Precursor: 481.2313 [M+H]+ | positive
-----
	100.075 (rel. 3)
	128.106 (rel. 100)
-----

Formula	C23H28N8O4
Class	Organoheterocyclic compounds > Diazanaphthalenes > Benzodiazines
Name	Copanlisib
Smiles	COc1c(OCCCN2CCOCC2)ccc2c3n(c(=NC(=O)c4cnc(N)nc4)nc12)CCN3
Instrument	Orbitrap ID-X
Collision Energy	NCE 30%
